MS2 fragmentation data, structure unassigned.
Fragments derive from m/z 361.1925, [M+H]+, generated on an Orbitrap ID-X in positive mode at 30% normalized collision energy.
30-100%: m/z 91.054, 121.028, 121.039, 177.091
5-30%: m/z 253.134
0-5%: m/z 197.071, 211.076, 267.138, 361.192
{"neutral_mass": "360.1838", "precursor_ion": "C23H25N2O2+", "fragments": "253.134 C16H17N2O+, 177.091 C11H13O2+, 121.039 C6H5N2O+, 121.028 C7H5O2+, 91.054 C7H7+", "diagnostic_ions": "91.054 = benzyl/tropylium", "formula": "C23H24N2O2", "rdbe": "13", "groups": "amide; benzene ring; pyridine", "smiles": "CC(C)COc1ccc(C(=O)N(Cc2ccccc2)c2ccccn2)cc1"}
